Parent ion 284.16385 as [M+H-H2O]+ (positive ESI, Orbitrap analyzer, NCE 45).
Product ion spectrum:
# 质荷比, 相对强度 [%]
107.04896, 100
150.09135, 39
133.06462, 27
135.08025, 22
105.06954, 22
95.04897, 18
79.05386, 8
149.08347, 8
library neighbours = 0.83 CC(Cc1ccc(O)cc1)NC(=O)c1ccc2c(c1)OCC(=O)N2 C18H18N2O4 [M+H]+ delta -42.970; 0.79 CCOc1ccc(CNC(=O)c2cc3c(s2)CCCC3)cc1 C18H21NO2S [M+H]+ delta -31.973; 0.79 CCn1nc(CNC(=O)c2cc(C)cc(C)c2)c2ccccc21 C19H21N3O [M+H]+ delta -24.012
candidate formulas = C12H24N5O2P (+1.3 ppm), C13H23F4NO2 (+2.1 ppm), C18H23NO3 (-2.2 ppm), C9H25FN5O3P (-2.5 ppm), C10H25ClFN5O2 (-3.1 ppm); 10 CHNOPSFCl formulas within 5 ppm
formula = C18H23NO3
fragments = 150.09135 C9H12NO+; 149.08347 C9H11NO+; 135.08025 C9H11O+; 133.06462 C9H9O+; 107.04896 C7H7O+; 105.06954 C8H9+; 95.04897 C6H7O+; 79.05386 C6H7+
smiles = CC(COc1ccccc1)NC(C)C(O)c1ccc(O)cc1
name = isoxsuprine
